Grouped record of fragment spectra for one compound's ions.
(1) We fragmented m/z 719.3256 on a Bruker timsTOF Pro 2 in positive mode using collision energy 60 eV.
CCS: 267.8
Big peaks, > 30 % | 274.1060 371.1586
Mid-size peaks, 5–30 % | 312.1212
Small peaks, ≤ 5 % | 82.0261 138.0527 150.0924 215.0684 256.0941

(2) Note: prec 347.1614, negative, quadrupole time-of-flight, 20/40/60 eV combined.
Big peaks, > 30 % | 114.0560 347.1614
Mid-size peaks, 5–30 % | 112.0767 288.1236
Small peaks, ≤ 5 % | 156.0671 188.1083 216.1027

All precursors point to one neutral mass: 348.1682 from 719.3256 as [2M+Na]+; 348.1687 from 347.1614 as [M-H]-.
Formula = C18H24N2O5
Fragments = from the [M-H]- precursor, 288.1236 C16H18NO4-; 114.0560 C5H8NO2-; 112.0767 C6H10NO-
Smiles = CCOc1ccccc1C(CC(=O)N1CCCC1C(=O)O)NC(C)=O
